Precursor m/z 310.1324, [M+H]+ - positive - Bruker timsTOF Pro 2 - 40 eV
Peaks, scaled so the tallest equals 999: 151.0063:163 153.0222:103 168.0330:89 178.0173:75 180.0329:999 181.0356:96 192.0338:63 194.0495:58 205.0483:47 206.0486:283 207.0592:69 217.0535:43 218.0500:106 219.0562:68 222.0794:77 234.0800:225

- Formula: C15H20ClN3O2
- Elucidated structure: COCC1CN(c2ncc(Cl)c(C)c2C#N)CC(C)(C)O1
